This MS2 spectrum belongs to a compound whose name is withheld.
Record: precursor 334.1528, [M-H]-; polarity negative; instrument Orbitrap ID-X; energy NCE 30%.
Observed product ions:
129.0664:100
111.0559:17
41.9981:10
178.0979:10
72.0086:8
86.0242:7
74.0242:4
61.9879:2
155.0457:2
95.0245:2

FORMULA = C15H21N5O4
NAME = N4-[6-(morpholin-4-yl)pyridin-3-yl]morpholine-2,4-dicarboxamide
SMILES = N1(c2ccc(NC(=O)N3CCOC(C(N)=O)C3)cn2)CCOCC1
